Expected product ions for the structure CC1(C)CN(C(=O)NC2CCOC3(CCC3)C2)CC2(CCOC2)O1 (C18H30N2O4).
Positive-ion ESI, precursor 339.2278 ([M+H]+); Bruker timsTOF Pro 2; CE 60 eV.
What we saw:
77.039 37% (C6H5+) | 79.055 72% (C6H7+) | 81.071 35% (C6H9+) | 83.050 58% (C5H7O+) | 84.081 100% (C5H10N+) | 91.055 46% (C7H7+) | 98.061 27% (C5H8NO+) | 101.061 34% (C5H9O2+)
CCS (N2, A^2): 180.7
